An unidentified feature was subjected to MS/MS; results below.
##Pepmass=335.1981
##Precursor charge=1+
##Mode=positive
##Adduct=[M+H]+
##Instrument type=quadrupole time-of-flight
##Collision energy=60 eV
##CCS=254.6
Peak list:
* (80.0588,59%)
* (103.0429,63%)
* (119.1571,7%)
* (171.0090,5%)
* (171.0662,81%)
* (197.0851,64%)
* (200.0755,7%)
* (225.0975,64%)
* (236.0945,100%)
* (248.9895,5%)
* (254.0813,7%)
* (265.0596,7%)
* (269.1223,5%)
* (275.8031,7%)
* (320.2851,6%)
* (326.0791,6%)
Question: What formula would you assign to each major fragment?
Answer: 236.0945 C13H10N5+, 171.0662 C9H7N4+
Question: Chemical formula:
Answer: C19H22N6
Question: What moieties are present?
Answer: tertiary amine; aniline nitrogen; benzene ring; pyrrolidine; pyrimidine
Question: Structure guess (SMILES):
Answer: c1ccc(-c2cc(N3CCC(N4CCCC4)C3)n3ncnc3n2)cc1
